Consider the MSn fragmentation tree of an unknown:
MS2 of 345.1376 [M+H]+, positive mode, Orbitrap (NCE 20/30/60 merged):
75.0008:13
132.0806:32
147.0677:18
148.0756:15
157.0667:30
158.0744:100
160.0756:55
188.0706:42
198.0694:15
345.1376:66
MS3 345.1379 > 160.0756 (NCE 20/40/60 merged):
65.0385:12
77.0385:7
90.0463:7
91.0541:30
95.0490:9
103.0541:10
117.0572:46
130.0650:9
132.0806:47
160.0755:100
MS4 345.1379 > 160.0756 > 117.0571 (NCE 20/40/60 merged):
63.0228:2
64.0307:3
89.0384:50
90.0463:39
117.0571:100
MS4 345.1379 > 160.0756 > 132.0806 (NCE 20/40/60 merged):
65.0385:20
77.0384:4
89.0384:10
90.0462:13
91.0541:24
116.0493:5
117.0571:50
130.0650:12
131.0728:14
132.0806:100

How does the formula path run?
C17H21N4O2S+ -(C7H11N3OS)-> C10H10NO+ -(C2H3O)-> C8H7N+
C17H21N4O2S+ -(C7H11N3OS)-> C10H10NO+ -(CO)-> C9H10N+
Question: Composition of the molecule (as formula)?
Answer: C17H20N4O2S
Question: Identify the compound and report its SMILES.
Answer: CC(C)Cc1nnc(NC(=O)COc2cccc3c2ccn3C)s1
